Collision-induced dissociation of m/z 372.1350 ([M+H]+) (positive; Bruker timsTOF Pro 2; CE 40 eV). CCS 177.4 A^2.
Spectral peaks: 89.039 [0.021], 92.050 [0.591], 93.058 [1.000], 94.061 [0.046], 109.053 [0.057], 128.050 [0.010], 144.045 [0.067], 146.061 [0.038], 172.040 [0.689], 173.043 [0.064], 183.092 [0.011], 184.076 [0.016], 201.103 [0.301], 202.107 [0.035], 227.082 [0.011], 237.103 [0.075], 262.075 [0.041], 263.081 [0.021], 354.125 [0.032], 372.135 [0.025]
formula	C22H17N3O3
groups	amide, benzene ring, pyridine
smiles	O=C(Nc1cccc(OCc2cccnc2)c1)c1c[nH]c(=O)c2ccccc12
name	1-oxo-N-{3-[(pyridin-3-yl)methoxy]phenyl}-1,2-dihydroisoquinoline-4-carboxamide
